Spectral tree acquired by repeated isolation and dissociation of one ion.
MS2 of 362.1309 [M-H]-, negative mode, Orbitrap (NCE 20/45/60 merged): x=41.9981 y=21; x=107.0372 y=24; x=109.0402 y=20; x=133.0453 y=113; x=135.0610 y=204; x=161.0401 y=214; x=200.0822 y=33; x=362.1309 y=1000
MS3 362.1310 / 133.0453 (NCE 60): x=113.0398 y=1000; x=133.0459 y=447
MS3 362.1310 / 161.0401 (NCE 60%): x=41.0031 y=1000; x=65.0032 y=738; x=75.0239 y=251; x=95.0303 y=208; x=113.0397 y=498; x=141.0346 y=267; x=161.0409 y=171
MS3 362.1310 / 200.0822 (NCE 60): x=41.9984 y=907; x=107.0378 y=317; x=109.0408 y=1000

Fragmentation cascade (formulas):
C21H17FN3O2-, minus C12H11N3O2 gives C9H6F-
C21H17FN3O2-, minus C10H7FO gives C11H10N3O-
What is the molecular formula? C21H18FN3O2. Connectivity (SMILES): Cc1ccnc(Oc2ccc(NC(=O)C3CC3c3ccc(F)cc3)cc2)n1.
